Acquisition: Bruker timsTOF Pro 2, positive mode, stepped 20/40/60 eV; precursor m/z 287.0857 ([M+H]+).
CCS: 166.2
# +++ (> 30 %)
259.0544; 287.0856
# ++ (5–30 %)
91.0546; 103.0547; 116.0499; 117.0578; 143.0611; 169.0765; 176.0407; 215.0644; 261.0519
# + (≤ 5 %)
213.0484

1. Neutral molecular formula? C15H14N2O2S
2. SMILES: CCOC(=O)c1sc2nc(-c3ccccc3)cn2c1C
